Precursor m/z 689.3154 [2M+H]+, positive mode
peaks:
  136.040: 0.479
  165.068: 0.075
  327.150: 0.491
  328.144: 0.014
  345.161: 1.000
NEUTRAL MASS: 344.1536
FORMULA: C19H21FN2O3
PRECURSOR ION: C38H43F2N4O6+
FRAGMENTS: 345.161 C19H22FN2O3+; 327.150 C19H20FN2O2+
RDBE: 10
GROUPS: amide; alcohol; methoxy; benzene ring; pyridine; piperidine; aryl fluoride
SMILES: COc1ncccc1C(=O)N1CCC(O)(Cc2cccc(F)c2)CC1
INSTRUMENT: Bruker timsTOF Pro 2
COLLISION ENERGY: stepped 20/40/60 eV
CCS: 262.3
